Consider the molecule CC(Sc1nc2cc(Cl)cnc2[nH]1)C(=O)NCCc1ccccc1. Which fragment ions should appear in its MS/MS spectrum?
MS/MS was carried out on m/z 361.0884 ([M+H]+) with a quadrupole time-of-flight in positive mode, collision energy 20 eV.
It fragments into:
105.0702 18
122.0969 34
148.1125 6
212.0050 4
239.9999 100
361.0889 32
CCS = 184.7
